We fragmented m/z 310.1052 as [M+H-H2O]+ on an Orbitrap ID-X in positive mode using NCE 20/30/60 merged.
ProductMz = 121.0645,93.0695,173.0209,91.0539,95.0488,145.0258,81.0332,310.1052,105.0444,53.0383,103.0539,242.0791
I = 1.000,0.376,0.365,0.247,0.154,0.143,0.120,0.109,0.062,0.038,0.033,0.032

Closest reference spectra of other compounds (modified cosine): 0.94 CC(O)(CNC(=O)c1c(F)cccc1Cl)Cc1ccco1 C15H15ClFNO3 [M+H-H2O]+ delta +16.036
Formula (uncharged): C16H16F3NO3
Major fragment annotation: 173.0209 C8H4F3O+; 121.0645 C8H9O+; 93.0695 C7H9+
Rings/DBs: 8
Output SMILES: CC(O)(CNC(=O)c1ccccc1C(F)(F)F)Cc1ccco1
